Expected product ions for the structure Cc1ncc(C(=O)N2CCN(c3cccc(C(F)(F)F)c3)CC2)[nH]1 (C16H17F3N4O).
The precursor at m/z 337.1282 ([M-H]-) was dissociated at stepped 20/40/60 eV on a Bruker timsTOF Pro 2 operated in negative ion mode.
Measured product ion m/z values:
> 30 %: 160.038 [C7H5F3N-] 337.128 [C16H16F3N4O-]
5–30 %: 81.047 150.067 [C7H8N3O-] 229.097 [C11H12F3N2-] 268.070
≤ 5 %: 120.026 [C7H3FN-] 176.083 [C9H10N3O-] 185.052
Collision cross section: 183.5
